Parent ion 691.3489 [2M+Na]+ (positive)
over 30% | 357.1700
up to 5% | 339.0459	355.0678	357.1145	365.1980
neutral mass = 334.1805
formula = C17H23FN4O2
instrument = Bruker timsTOF Pro 2
collision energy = 40 eV
ccs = 249.1
